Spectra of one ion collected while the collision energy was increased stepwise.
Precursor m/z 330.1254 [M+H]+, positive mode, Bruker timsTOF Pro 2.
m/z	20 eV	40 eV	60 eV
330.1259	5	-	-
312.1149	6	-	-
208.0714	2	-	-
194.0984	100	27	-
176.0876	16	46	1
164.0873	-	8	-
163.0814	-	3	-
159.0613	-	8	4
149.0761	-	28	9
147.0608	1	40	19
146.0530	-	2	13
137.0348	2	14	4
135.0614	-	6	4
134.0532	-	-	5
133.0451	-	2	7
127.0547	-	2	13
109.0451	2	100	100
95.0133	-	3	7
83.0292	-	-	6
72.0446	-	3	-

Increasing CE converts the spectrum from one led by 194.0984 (C11H13FNO+) to one led by 109.0451 (C7H6F+).
Dominant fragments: 194.0984 C11H13FNO+, 176.0876 C11H11FN+, 149.0761 C10H10F+, 147.0608 C10H8F+, 146.0530 C10H7F+, 137.0348 C6H5N2O2+, 127.0547 C10H7+, 109.0451 C7H6F+
Composition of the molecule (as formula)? C17H16FN3O3
Compound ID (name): 5-(4-fluorophenyl)-1-{[5-(furan-2-yl)-1,3,4-oxadiazol-2-yl]methyl}pyrrolidin-3-ol
Suggested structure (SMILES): OC1CC(c2ccc(F)cc2)N(Cc2nnc(-c3ccco3)o2)C1
